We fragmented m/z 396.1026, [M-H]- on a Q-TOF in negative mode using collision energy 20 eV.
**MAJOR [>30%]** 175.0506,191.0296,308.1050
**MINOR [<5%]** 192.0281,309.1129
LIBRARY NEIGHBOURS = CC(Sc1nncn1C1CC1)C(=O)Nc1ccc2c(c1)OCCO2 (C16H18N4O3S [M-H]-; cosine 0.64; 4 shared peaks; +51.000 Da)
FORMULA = C20H19N3O4S
GROUPS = amide; thioether; benzene ring; pyrimidine
SMILES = CC(Sc1nc2ccccc2c(=O)n1C)C(=O)Nc1ccc2c(c1)OCCO2
